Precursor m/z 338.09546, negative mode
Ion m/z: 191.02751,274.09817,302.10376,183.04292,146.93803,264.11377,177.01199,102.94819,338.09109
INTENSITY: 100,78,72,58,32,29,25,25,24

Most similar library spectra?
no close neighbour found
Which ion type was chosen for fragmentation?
[M-H]-
Exact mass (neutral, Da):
339.1041
Empirical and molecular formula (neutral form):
C18H17N3O2S
Give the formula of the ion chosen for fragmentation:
C18H16N3O2S-
Write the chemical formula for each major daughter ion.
191.02751 C9H7N2OS-, 177.01199 C8H5N2OS-
Structural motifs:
amide, thioether, benzene ring, furan
SMILES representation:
Cc1cc(C)cc(NC(=O)CSc2ccc(-c3ccco3)nn2)c1
MS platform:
Orbitrap ID-X
Collision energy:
merged NCE 20/30/60
